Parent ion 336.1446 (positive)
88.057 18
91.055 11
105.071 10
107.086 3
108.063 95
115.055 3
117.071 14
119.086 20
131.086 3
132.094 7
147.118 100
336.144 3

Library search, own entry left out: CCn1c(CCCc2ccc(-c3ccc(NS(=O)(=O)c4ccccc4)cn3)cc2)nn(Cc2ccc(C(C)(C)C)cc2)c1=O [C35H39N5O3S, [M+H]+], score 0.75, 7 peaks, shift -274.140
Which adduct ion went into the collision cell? [M+H]+
State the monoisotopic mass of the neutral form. 335.1367
Best-fit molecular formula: C15H23F2NO3S
Give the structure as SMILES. Cc1c(C)c(C)c(S(=O)(=O)N(CCO)CC(F)F)c(C)c1C
Proposed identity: N-(2,2-difluoroethyl)-N-(2-hydroxyethyl)-2,3,4,5,6-pentamethylbenzene-1-sulfonamide
Instrument: Bruker timsTOF Pro 2
Collision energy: 20/40/60 eV combined
CCS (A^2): 167.7
